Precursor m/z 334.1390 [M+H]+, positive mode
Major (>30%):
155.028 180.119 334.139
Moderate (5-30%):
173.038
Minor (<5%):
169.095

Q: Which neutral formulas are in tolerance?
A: C11H20ClN7O3 (+0.3 ppm), C10H20N7O4P (+0.9 ppm), C17H20FN3OS (+1.8 ppm), C16H19N3O5 (-2.2 ppm), C15H22F2NO3P (+3.6 ppm); 22 CHNOPSFCl formulas within 5 ppm
Q: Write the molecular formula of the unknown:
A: C17H20FN3OS
Q: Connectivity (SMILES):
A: C1C(Cc2ccc(F)cc2)CCN1C(=O)c1c(C)nsc1NC
Q: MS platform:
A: Orbitrap ID-X
Q: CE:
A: NCE 20%
